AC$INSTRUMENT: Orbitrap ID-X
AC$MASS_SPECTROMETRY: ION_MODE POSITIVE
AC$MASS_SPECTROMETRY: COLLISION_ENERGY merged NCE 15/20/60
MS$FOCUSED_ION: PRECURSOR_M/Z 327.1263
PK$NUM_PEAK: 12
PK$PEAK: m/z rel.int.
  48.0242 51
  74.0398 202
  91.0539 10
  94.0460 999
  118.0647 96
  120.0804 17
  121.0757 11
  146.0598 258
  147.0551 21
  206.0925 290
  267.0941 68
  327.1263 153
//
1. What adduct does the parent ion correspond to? [M+H]+
2. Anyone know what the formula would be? C14H16F2N4O3
3. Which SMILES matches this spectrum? NC(CC(F)F)C(=O)Nc1ccc(C2CC(=O)NC(=O)N2)cc1
